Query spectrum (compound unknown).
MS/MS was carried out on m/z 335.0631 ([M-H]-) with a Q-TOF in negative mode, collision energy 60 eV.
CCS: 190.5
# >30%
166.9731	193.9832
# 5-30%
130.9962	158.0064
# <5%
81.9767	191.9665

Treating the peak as [M-H]- leaves a neutral of 335.0631 + 1.0073 = 336.0704 Da.
Mass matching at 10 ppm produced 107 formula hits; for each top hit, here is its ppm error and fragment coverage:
C11H14F2N4O4S 0.0 ppm, 100%
C16H17ClN2O2S +1.3 ppm, 100%
C12H18FN2O4PS -1.5 ppm, 100%
C15H17N2O3PS +1.9 ppm, 100%
C14H16N4O2S2 -3.2 ppm, 98%
The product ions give C16H17ClN2O2S and C11H14F2N4O4S the same support; formula: C16H17ClN2O2S (+1.3 ppm, RDBE 9).
Product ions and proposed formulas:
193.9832 C9H5ClNS-, loss of C7H11NO2
158.0064 C9H4NS-, loss of C7H12ClNO2
81.9767 C3NS-, loss of C13H16ClNO2
Result: 1-{[4-(3-chlorophenyl)-1,3-thiazol-2-yl]methyl}-3-methylpyrrolidine-3-carboxylic acid | C16H17ClN2O2S | CC1(C(=O)O)CCN(Cc2nc(-c3cccc(Cl)c3)cs2)C1
A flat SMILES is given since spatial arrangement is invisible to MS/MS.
